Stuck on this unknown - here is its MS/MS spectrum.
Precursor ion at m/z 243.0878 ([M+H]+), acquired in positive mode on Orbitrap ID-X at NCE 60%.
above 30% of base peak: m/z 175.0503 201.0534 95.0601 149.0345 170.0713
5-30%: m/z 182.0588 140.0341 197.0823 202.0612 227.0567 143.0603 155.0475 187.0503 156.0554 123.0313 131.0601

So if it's [M+H]+, the molecule itself is 243.0878 - 1.0073 = 242.0805 Da.
9 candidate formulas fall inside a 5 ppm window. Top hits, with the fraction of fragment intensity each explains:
C12H10N4O2 +0.6 ppm, 95%
C9H14ClF3N2 +3.2 ppm, 44%
C7H11ClN8 +4.1 ppm, 40%
Assigning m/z 182.0588 as C10H6N4+ works for C12H10N4O2; the same peak has no subformula in C9H14ClF3N2.
Formula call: C12H10N4O2 | +0.6 ppm | RDBE 10
Fragment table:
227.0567 C11H7N4O2+, loss of CH4
197.0823 C11H9N4+, loss of formic acid (or H2O + CO) (CH2O2)
182.0588 C10H6N4+, loss of C2H5O2
The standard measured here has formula C12H10N4O2 and structure Cn1cc(-c2cn3ccc(C(=O)O)cc3n2)cn1.
